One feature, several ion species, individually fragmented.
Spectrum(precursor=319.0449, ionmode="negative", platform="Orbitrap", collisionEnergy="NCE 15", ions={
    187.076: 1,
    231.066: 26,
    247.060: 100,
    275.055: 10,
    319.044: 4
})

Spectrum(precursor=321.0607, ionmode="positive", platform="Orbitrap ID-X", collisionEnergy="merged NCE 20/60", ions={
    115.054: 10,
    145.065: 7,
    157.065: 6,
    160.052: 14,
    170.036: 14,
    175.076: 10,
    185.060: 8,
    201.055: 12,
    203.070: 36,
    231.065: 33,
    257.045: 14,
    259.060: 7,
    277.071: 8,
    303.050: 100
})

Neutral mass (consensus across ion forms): 320.0522 from 319.0449 as [M-H]-; 320.0534 from 321.0607 as [M+H]+
1. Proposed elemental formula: C15H12O8
2. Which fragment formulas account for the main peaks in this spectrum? from the [M+H]+ precursor, 303.050 C15H11O7+; 257.045 C14H9O5+; 231.065 C13H11O4+; 203.070 C12H11O3+; 201.055 C12H9O3+
3. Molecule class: Benzenoids > Benzene and substituted derivatives > Benzoic acids and derivatives
4. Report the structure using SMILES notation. COc1cc(O)c(C(=O)O)c(-c2c(C)cc(C(=O)O)oc2=O)c1
5. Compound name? alternarian acid
